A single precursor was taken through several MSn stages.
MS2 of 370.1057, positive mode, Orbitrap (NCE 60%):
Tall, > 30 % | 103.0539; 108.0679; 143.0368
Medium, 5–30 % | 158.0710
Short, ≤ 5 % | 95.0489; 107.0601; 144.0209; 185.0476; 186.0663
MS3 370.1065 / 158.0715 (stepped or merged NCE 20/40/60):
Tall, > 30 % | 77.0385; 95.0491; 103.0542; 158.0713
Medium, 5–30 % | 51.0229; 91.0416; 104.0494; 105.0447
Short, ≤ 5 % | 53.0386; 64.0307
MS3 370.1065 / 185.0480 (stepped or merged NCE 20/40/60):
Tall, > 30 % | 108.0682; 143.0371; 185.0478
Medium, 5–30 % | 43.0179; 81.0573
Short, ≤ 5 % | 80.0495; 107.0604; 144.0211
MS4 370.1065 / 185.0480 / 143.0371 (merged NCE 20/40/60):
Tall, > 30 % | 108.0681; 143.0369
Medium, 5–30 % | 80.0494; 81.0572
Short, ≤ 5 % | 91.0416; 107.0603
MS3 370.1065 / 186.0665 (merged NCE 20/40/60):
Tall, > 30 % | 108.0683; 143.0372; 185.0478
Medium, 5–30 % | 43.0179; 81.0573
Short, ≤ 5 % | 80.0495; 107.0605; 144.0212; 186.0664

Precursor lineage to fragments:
C18H17ClN5O2+, minus C9H9ClN2O2 gives C9H8N3+
C18H17ClN5O2+, minus C10H7N3O gives C8H10ClN2O+, minus C2H2O gives C6H8ClN2+
C18H17ClN5O2+, minus C8H9ClN2O gives C10H8N3O+
1. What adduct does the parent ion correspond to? [M+H]+
2. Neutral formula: C18H16ClN5O2
3. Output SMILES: c1(CC(=O)Nc2ccc(Cl)c(NC(C)=O)c2)cnn(-c2ccccc2)n1
